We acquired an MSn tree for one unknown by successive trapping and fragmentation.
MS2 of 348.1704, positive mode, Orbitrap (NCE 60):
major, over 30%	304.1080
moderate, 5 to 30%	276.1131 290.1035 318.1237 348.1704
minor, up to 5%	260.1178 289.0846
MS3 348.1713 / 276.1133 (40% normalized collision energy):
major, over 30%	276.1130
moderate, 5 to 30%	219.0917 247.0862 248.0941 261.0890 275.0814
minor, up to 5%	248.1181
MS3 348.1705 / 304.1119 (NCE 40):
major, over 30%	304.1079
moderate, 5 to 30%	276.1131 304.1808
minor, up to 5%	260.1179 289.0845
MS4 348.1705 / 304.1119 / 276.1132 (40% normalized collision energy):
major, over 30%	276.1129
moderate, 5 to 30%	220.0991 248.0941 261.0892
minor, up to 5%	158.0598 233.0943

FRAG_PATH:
C21H22N3O2+, minus C4H8O gives C17H14N3O+
1. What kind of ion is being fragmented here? [M+H]+
2. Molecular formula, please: C21H21N3O2
3. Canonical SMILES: CCN(CC)c1ccc2cc(-c3nc4ccccc4n3C)c(=O)oc2c1
4. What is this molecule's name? Coumarin 30
